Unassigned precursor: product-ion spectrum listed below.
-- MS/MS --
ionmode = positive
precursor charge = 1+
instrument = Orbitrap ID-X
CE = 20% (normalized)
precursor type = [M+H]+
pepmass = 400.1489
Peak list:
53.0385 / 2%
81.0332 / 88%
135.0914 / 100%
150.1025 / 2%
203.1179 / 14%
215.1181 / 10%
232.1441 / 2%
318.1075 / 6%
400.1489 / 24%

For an [M+H]+ ion, the uncharged species has mass 400.1489 - 1.0073 = 399.1416 Da.
Taking C21H22FN3O2S from the 66 candidates at 5 ppm (-0.1 ppm error, RDBE 12).
My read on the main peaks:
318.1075 C16H17FN3OS+, loss of C5H6O
215.1181 C13H15N2O+, loss of C8H8FNOS
135.0914 C8H11N2+, loss of C13H12FNO2S
81.0332 C5H5O+, loss of C16H18FN3OS
Correct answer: Cn1nc(CN(Cc2ccco2)C(=O)CSc2ccc(F)cc2)c2c1CCC2 with formula C21H22FN3O2S
